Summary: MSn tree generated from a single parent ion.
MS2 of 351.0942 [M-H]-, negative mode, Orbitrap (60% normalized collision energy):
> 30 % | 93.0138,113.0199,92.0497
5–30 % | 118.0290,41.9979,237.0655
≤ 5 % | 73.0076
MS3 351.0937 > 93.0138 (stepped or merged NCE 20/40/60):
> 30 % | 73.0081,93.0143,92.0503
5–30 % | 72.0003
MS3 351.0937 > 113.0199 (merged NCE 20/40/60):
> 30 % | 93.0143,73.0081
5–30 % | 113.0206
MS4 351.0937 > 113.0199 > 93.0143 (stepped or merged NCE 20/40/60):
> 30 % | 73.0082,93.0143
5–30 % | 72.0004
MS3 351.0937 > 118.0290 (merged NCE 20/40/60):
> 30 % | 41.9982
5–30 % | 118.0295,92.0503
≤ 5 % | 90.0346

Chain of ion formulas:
C20H13F2N2O2- -(C14H11FN2O2)-> C6H2F-
C20H13F2N2O2- -(C14H10N2O2)-> C6H3F2- -(FH)-> C6H2F-
C20H13F2N2O2- -(C13H9F2NO)-> C7H4NO-
What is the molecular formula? C20H14F2N2O2. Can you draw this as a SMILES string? O=C(Nc1ccccc1)c1ccc(NC(=O)c2cc(F)ccc2F)cc1.
